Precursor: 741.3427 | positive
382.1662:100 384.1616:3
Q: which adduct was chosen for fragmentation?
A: [2M+Na]+
Q: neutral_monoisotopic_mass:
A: 359.1764
Q: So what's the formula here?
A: C20H26ClN3O
Q: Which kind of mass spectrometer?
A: Bruker timsTOF Pro 2
Q: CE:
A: stepped 20/40/60 eV
Q: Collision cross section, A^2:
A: 263.9
